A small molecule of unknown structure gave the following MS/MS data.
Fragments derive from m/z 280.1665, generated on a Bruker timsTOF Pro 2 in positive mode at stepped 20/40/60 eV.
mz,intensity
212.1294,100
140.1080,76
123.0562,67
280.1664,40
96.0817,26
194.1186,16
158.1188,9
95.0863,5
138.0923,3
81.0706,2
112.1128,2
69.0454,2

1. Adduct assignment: [M+H]+
2. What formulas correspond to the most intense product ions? 212.1294 C11H18NO3+, 140.1080 C8H14NO+, 123.0562 C6H7N2O+
3. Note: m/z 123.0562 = C6H7N2O+
4. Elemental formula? C14H21N3O3
5. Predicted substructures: carboxylic acid; amide; pyrazole
6. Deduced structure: O=C(O)CC1CCCN(C(=O)CCn2cccn2)CC1
